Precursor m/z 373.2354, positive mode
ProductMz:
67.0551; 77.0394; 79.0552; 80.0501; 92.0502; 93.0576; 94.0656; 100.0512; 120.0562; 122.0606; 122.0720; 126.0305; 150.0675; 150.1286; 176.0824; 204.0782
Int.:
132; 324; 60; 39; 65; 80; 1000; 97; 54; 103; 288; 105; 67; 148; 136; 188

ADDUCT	[M+H]+
FORMULA	C19H28N6O2
SMILES	CC(C)Cn1nnc2c1CC(c1nc(CC(=O)NC3CCCC3)no1)CC2
INSTRUMENT	Bruker timsTOF Pro 2
COLLISION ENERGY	60 eV
CCS	190.2
